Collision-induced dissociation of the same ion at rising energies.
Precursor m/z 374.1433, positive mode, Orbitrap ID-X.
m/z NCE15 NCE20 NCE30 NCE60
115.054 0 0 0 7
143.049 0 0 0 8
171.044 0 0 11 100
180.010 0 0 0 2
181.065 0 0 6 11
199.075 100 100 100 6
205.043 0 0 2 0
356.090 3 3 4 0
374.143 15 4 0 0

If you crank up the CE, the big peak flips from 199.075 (C13H11O2+) to 171.044 (C11H7O2+).
{"adduct": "[M+H]+", "fragments": "199.075 C13H11O2+; 181.065 C13H9O+; 171.044 C11H7O2+", "formula": "C20H23NO4S", "smiles": "c12ccccc1c(C(=O)N1CCC(SCC(=O)OC)C1)c(OCC)cc2"}
